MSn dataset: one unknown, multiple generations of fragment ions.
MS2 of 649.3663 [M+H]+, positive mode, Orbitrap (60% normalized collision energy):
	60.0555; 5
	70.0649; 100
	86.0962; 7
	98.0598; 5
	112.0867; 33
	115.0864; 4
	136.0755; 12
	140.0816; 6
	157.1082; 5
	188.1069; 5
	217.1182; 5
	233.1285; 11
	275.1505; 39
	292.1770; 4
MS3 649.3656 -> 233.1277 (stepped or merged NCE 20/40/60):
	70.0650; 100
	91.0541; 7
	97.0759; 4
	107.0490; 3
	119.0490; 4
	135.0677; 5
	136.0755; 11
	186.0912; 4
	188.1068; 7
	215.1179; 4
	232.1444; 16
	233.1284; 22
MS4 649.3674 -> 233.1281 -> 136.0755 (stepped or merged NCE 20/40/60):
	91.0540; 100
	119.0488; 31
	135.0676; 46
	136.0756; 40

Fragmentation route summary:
C30H49N8O8+ -(C17H32N6O6)-> C13H17N2O2+ -(C5H7NO)-> C8H10NO+
{"formula": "C30H48N8O8", "name": "proctolin", "smiles": "CC(C)CC(NC(=O)C(Cc1ccc(O)cc1)NC(=O)C(N)CCCN=C(N)N)C(=O)N1CCCC1C(=O)NC(C(=O)O)C(C)O"}
